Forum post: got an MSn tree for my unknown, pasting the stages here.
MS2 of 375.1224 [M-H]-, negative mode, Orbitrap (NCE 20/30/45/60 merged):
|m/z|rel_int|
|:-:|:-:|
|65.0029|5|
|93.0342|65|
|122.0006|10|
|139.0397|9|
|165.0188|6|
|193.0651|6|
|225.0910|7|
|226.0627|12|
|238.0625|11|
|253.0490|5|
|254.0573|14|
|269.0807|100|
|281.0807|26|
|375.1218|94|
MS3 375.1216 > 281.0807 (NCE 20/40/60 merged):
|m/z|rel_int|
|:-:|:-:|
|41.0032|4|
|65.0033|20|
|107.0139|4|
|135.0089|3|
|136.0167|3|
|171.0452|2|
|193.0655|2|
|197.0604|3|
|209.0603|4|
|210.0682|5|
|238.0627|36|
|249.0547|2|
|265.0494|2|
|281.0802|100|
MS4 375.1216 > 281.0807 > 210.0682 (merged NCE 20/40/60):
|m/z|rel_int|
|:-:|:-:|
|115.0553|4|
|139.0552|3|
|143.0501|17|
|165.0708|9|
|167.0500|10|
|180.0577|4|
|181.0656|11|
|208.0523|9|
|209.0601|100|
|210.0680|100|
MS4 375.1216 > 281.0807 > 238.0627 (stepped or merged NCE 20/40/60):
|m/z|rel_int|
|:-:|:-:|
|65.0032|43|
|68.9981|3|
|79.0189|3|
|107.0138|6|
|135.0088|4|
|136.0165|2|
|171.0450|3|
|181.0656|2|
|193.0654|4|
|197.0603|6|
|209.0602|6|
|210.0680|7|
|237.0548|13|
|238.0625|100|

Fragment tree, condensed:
C23H19O5- -(C6H6O)-> C17H13O4- -(C3H3O2)-> C14H10O2-
C23H19O5- -(C6H6O)-> C17H13O4- -(C2H3O)-> C15H10O3-
{"formula": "C23H20O5", "name": "2',4'-dihydroxy-3'-(2-hydroxy benzyl)-6'-methoxy chalcone", "smiles": "COc1cc(O)c(Cc2ccccc2O)c(O)c1C(=O)C=Cc1ccccc1"}
